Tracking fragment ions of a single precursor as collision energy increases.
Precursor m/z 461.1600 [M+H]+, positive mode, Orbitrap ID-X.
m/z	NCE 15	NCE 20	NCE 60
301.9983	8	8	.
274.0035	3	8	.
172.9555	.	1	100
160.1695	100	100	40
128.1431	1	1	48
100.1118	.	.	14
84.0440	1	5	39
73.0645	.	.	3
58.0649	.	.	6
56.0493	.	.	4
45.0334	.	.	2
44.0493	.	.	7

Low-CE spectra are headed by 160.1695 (C9H22NO+); high-CE spectra are headed by 172.9555 (C7H3Cl2O+).
- Fragment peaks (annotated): 172.9555 C7H3Cl2O+; 160.1695 C9H22NO+; 128.1431 C8H18N+; 100.1118 C6H14N+; 84.0440 C4H6NO+
- What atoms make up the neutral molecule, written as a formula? C21H30Cl2N2O5
- Candidate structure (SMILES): COCCCN(CCCCC)C(=O)C(CCC(=O)O)NC(=O)c1ccc(Cl)c(Cl)c1
- Assigned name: Loxiglumide
